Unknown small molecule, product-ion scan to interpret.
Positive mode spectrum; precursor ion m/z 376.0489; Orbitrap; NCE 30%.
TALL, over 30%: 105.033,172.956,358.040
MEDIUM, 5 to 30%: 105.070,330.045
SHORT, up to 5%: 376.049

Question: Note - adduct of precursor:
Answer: [M+H]+
Question: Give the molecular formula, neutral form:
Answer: C19H15Cl2NO3
Question: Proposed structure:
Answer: O=C(O)CCCc1nc(-c2ccc(Cl)c(Cl)c2)c(-c2ccccc2)o1
